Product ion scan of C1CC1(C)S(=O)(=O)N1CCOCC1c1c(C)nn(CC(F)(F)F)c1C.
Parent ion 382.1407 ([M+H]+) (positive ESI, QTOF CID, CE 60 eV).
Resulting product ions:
206.0907 28 C8H11F3N3+
205.0900 55
204.0749 100 C8H9F3N3+
190.0604 43
180.1141 40
179.0798 31 C7H10F3N2+
150.0529 43
109.0761 39 C6H9N2+
Ion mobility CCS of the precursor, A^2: 179.3
